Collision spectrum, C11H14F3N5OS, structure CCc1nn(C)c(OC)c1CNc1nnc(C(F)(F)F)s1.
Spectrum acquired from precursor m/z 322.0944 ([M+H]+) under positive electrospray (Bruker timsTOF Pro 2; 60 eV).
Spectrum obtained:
strong (>30%): 123.056 [C6H7N2O+] 137.071 [C7H9N2O+] 138.079
medium (5-30%): 67.054 80.050 84.044 93.045 [C5H5N2+] 95.049 95.061 [C5H7N2+] 98.061 109.077 [C6H9N2+] 110.060 [C6H8NO+] 124.088 153.103 [C8H13N2O+]
weak (<5%): 68.049 111.056 [C5H7N2O+]
CCS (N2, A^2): 169.0
